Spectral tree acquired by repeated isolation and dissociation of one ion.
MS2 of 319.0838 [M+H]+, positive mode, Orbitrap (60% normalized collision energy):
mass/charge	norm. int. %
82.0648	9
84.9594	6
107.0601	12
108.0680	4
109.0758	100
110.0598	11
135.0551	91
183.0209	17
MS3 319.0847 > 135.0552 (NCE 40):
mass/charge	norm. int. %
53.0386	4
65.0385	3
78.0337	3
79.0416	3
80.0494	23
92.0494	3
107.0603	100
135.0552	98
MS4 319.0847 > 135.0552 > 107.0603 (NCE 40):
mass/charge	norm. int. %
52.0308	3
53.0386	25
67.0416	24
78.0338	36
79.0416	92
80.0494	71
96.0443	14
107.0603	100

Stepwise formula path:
C16H16ClN2O3+ -(C9H9ClO2)-> C7H7N2O+ -(CO)-> C6H7N2+
Formula: C16H15ClN2O3. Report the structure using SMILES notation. Cc1ccncc1NC(=O)Cc1cc(Cl)c2c(c1)OCCO2.
